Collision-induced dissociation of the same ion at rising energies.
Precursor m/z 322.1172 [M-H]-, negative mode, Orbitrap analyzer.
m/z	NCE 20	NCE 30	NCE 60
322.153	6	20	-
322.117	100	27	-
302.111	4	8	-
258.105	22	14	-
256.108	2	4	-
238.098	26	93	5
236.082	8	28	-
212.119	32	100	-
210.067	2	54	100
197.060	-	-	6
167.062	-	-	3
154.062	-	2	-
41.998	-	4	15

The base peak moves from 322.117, C16H15F3N3O-, at the lowest energy to 210.067, C12H8N3O-, at the highest.
Label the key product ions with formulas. 258.105 C14H13FN3O-; 238.098 C14H12N3O-; 212.119 C13H14N3-; 210.067 C12H8N3O-; 41.998 CNO-
Chemical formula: C16H16F3N3O
Proposed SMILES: O=C(CC(F)(F)F)Nc1cccc(-c2cn3c(n2)CCCC3)c1
